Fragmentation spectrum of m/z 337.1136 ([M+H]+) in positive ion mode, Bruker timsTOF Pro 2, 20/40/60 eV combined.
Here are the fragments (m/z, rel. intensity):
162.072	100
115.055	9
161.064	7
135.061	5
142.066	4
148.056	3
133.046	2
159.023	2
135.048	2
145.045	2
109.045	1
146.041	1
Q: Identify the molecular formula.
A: C15H17FN4O2S
Q: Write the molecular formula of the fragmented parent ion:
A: C15H18FN4O2S+
Q: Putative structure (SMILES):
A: CCn1cc(S(=O)(=O)NCCc2c[nH]c3ccc(F)cc23)cn1
